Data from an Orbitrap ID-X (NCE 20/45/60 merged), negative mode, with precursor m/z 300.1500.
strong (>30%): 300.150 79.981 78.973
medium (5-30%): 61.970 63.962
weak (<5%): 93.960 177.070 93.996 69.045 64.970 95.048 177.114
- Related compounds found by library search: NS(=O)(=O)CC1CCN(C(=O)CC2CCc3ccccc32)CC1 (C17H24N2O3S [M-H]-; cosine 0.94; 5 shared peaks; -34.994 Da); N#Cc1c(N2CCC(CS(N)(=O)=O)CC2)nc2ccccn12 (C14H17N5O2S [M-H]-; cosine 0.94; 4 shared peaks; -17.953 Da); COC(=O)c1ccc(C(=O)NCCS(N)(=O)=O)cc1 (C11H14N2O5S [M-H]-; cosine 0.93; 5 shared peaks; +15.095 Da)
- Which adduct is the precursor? [M-H]-
- Assigned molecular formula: C12H23N5O2S
- Major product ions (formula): 79.981 H2NO2S-, 78.973 HNO2S-, 63.962 O2S-, 61.970 NOS-
- Structural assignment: CCn1c(C)nnc1CN1CCCCC1CS(N)(=O)=O
